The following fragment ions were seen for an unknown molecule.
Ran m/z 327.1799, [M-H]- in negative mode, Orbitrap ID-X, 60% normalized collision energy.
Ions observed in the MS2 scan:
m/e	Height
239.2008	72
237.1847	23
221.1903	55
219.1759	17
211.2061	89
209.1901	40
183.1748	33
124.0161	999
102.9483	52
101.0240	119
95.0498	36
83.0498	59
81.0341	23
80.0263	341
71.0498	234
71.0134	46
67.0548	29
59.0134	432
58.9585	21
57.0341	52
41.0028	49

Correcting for [M-H]-, the parent compound comes out at 327.1799 + 1.0073 = 328.1872 Da.
A 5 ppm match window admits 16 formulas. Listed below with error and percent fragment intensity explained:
C18H29FO2S -0.2 ppm, 58%
C10H25FN6O5 +0.4 ppm, 86%
C13H24N6O4 +3.9 ppm, 87%
C17H28O6 -4.3 ppm, 97%
C11H26F2N6OS +4.5 ppm, 71%
Unlike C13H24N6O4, C17H28O6 can explain m/z 211.2061, namely as C14H27O-.
Result: C17H28O6 explains the most MS/MS signal at -4.3 ppm, RDBE 4.
My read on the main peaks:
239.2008 C15H27O2-, loss of C2O4
221.1903 C15H25O-, loss of C2H2O5
211.2061 C14H27O-, loss of C3O5
124.0161 C6H4O3-, loss of C11H23O3
101.0240 C4H5O3-, loss of C13H22O3
83.0498 C5H7O-, loss of C12H20O5
80.0263 C5H4O-, loss of C12H23O5
71.0498 C4H7O-, loss of C13H20O5
59.0134 C2H3O2-, loss of C15H24O4; acetate or sugar cross-ring ion
What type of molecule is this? Tricarboxylic acids and derivatives
The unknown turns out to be Spiculisporic acid; its formula is C17H28O6 and its SMILES is CCCCCCCCCCC(C(=O)O)C1(C(=O)O)CCC(=O)O1.
